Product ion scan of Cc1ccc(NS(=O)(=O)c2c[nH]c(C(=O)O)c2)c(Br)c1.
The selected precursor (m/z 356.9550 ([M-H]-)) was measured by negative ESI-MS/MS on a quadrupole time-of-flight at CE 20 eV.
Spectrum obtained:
312.966 100 C11H10BrN2O2S-
356.955 61 C12H10BrN2O4S-
128.989 11 C4H3NO2S-
182.970 9 C7H6BrN-
246.931 6 C7H6BrNO2S-
78.919 5 Br-
246.927 3
172.977 2
